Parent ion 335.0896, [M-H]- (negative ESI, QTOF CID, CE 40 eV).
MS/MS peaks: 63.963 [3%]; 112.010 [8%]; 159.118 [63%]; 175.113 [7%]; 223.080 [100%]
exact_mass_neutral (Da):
336.0966
Deduce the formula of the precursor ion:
C16H19N2O2S2-
List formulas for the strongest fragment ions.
223.080 C12H15O2S-; 159.118 C12H15-; 112.010 C4H4N2S-; 63.963 O2S-
What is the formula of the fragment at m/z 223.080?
C12H15O2S-
From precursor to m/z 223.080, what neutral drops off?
C4H4N2S
Elemental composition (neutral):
C16H20N2O2S2
What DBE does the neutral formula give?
8
Present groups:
benzene ring
Record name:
5-[(4-cyclohexylbenzenesulfonyl)methyl]-4-methyl-1,2,3-thiadiazole
Which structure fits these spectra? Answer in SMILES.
Cc1nnsc1CS(=O)(=O)c1ccc(C2CCCCC2)cc1
